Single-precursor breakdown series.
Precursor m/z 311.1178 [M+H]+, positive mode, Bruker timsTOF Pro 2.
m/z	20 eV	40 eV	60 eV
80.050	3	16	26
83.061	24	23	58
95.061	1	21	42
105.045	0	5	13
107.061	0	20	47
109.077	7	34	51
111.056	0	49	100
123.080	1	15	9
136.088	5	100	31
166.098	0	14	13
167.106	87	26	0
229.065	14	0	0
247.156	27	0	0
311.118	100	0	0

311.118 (C13H19N4O3S+) dominates at low energy and 111.056 (C5H7N2O+) at high energy.
Fragments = 229.065 C9H13N2O3S+, 166.098 C8H12N3O+, 136.088 C7H10N3+, 111.056 C5H7N2O+, 109.077 C6H9N2+, 107.061 C6H7N2+, 105.045 C6H5N2+, 95.061 C5H7N2+
Formula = C13H18N4O3S
Smiles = Cn1cc(C2CN(S(=O)(=O)CC3(C#N)CC3)CCO2)cn1
